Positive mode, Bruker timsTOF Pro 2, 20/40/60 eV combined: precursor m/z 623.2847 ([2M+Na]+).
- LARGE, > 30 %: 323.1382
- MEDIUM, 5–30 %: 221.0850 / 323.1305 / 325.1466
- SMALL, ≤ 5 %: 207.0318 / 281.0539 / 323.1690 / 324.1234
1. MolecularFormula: C17H20N2O3
